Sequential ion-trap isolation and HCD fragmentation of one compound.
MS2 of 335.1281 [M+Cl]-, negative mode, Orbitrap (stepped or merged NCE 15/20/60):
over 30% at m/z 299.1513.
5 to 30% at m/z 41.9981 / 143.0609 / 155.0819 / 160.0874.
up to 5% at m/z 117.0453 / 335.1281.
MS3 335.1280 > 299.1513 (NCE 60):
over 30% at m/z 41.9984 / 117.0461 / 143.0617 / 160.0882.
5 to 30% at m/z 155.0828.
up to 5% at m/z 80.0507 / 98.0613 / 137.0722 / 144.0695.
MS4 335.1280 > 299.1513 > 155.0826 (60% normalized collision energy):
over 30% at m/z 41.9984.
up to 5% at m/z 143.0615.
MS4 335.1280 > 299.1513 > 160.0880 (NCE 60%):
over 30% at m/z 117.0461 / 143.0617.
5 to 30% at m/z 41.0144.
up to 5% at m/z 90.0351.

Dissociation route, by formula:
C16H20ClN4O2- -(ClH)-> C16H19N4O2- -(C9H8N2)-> C7H11N2O2-
C16H20ClN4O2- -(ClH)-> C16H19N4O2- -(C7H9NO2)-> C9H10N3-
Which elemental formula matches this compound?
C16H20N4O2
Structure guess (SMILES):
CC(NC(=O)C1CCN(C)C(=O)C1)c1nc2ccccc2[nH]1
